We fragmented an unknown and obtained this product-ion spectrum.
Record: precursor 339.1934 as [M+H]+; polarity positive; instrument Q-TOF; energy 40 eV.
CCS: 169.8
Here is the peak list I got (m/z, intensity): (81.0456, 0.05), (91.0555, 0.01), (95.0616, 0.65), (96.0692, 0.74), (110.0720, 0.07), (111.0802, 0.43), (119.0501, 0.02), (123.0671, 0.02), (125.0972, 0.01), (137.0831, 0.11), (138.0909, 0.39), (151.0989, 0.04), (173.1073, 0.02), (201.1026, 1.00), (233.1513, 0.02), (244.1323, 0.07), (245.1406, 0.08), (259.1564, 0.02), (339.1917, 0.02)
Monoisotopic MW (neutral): 338.1855. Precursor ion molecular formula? C18H23N6O+. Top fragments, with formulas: 201.1026 C12H13N2O+; 96.0692 C5H8N2+; 95.0616 C5H7N2+. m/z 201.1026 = C12H13N2O+. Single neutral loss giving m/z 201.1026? C6H10N4. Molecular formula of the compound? C18H22N6O. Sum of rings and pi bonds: 11. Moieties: tertiary amine, benzene ring, imidazole. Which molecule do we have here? 1-methyl-2-{[4-({3-methyl-5H,6H,7H,8H-[1,2,4]triazolo[4,3-a]pyrazin-7-yl}methyl)phenoxy]methyl}-1H-imidazole. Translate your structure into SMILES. Cc1nnc2n1CCN(Cc1ccc(OCc3nccn3C)cc1)C2.
